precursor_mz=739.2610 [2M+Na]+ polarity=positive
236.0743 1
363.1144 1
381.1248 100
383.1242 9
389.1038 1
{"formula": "C19H22N2O3S", "smiles": "CN(CC(=O)Nc1ccc(OC)cc1)C(=O)c1csc2c1CCCC2", "name": "N-(4-methoxyphenyl)-2-[N-methyl-1-(4,5,6,7-tetrahydro-1-benzothiophen-3-yl)formamido]acetamide", "instrument": "Bruker timsTOF Pro 2", "collision_energy": "stepped 20/40/60 eV", "ccs": "272.9"}
